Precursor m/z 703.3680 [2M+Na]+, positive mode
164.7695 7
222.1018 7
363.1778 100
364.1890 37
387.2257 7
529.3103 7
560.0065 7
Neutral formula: C19H24N4O2. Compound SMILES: CN(C)C(=O)CN1CCC(NC(=O)c2nccc3ccccc23)CC1. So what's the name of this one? N-{1-[(dimethylcarbamoyl)methyl]piperidin-4-yl}isoquinoline-1-carboxamide. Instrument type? Bruker timsTOF Pro 2. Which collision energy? 20/40/60 eV combined. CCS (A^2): 253.0.
